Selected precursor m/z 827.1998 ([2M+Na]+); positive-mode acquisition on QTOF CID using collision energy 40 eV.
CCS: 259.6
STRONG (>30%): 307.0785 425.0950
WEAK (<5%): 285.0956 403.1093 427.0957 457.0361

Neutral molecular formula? C18H13F3N6O2.
